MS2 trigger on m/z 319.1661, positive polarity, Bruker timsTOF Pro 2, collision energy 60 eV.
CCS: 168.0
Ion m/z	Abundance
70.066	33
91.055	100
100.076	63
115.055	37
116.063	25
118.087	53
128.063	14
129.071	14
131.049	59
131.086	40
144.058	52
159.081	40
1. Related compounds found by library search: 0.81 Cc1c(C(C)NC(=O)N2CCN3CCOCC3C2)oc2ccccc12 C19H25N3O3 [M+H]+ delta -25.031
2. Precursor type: [M+H]+
3. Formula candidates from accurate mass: C18H18N6 (-1.5 ppm), C8H24FN6O4P (+2.4 ppm), C17H22N2O4 (+2.7 ppm); 34 CHNOPSFCl formulas within 10 ppm
4. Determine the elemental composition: C17H22N2O4
5. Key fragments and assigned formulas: 159.081 C11H11O+, 144.058 C10H8O+, 131.086 C10H11+, 131.049 C9H7O+, 118.087 C5H12NO2+, 115.055 C9H7+, 100.076 C5H10NO+, 91.055 C7H7+
6. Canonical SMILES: c1(CCNC(=O)N2CCOCC2CO)c(C)oc2ccccc12
